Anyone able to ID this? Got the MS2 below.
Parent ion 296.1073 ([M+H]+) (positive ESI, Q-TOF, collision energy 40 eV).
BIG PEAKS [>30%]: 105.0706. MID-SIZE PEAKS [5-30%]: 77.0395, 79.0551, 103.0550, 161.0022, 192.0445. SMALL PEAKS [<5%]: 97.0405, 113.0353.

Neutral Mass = 295.0991
Precursor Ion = C13H18N3O3S+
Fragments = 105.0706 C8H9+, 103.0550 C8H7+, 79.0551 C6H7+
Diagnostic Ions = 77.0395 = phenyl
Formula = C13H17N3O3S
Rdbe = 7
Groups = aniline nitrogen, sulfonamide, benzene ring
Name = 3-amino-N,5-dimethyl-N-(1-phenylethyl)-1,2-oxazole-4-sulfonamide
Smiles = Cc1onc(N)c1S(=O)(=O)N(C)C(C)c1ccccc1
